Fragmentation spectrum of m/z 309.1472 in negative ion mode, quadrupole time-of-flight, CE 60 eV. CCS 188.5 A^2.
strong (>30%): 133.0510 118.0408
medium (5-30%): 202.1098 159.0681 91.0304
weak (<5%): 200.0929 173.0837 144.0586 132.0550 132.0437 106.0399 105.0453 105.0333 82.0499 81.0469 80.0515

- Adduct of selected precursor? [M-H]-
- Which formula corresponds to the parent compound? C16H18N6O
- Which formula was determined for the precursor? C16H17N6O-
- Anyone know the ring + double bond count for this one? 11
- What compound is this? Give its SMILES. Cc1[nH]ccc1C(=O)N1CCC(Nc2ccc3nccn3n2)C1
